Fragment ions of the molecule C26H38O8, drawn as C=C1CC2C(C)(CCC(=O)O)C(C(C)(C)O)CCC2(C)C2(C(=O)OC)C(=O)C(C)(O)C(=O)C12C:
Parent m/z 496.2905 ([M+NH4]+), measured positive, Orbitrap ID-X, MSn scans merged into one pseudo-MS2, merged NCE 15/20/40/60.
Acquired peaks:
#MZ, relative abundance
133.1011, 16
177.0548, 16
365.2110, 21
383.2221, 18
393.2064, 82
411.2171, 50
425.2327, 45
443.2432, 100
